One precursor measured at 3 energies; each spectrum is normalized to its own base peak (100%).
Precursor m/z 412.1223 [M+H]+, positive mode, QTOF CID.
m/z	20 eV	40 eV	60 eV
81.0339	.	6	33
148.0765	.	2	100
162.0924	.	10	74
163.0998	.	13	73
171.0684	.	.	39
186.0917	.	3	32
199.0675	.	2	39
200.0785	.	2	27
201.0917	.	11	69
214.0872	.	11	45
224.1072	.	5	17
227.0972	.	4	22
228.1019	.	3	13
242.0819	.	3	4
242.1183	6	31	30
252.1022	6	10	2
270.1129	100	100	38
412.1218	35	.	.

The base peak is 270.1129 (C16H16NO3+) when the collision energy is low and 148.0765 (C9H10NO+) when it is high.
Annotate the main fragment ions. 270.1129 C16H16NO3+; 252.1022 C16H14NO2+; 242.1183 C15H16NO2+; 228.1019 C14H14NO2+; 224.1072 C15H14NO+; 214.0872 C13H12NO2+; 186.0917 C12H12NO+; 163.0998 C10H13NO+. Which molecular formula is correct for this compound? C22H21NO5S. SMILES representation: COc1ccc2c(c1)CCCN2C(=O)c1ccc(CS(=O)(=O)c2ccccc2)o1. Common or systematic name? 1-{5-[(benzenesulfonyl)methyl]furan-2-carbonyl}-6-methoxy-1,2,3,4-tetrahydroquinoline.
